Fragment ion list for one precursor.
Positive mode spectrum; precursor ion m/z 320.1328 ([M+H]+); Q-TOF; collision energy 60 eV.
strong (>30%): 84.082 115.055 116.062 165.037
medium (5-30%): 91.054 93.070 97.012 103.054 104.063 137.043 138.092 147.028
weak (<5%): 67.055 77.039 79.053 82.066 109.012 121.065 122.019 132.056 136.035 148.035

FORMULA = C17H21NO3S
SMILES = S(=O)(=O)(CCC(=O)N1CC2CC2C1)c1ccc2c(c1)CCC2
